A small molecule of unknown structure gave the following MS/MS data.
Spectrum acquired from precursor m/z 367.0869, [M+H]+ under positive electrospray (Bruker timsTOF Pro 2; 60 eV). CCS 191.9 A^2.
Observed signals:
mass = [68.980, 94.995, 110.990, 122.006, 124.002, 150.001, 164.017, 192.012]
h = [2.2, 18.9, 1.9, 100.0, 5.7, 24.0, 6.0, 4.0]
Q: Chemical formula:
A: C18H14N4O3S
Q: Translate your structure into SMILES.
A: Cc1ccc(-c2nnco2)cc1NC(=O)c1nc(-c2cccs2)oc1C
